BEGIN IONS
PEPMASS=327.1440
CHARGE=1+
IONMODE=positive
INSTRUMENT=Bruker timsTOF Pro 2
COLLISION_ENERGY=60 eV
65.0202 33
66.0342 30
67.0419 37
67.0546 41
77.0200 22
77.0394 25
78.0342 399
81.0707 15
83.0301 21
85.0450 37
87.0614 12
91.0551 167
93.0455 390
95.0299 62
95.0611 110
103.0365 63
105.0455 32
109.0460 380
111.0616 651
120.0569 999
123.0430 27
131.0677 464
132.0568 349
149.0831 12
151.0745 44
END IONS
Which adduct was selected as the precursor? [M+H]+
What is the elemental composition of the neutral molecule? C15H17F3N4O
Q: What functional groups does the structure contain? amide; pyridine; trifluoromethyl
Which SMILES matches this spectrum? O=C(NCc1nnc2ccccn12)C1CCCCC1C(F)(F)F
